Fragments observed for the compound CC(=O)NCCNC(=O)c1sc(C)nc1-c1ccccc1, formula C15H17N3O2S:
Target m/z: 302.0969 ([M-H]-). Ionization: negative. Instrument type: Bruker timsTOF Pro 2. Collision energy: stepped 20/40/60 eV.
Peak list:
HIGH, >30% | 133.0124
MID, 5-30% | 127.0517, 174.0390
